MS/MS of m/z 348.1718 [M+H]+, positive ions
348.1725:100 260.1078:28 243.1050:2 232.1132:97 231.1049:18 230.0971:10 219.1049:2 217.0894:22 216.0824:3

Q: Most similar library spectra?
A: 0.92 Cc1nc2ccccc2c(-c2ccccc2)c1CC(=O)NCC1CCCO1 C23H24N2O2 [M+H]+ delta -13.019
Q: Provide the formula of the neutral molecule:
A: C21H21N3O2
Q: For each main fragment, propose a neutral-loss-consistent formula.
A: 260.1078 C18H14NO+; 232.1132 C17H14N+; 231.1049 C17H13N+; 230.0971 C17H12N+; 217.0894 C16H11N+; 216.0824 C16H10N+
Q: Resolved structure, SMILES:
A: Cc1c(CC(=O)N(C)CC(N)=O)c(-c2ccccc2)nc2ccccc12
Q: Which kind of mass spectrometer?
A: Bruker timsTOF Pro 2
Q: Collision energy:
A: stepped 20/40/60 eV
Q: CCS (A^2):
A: 182.1
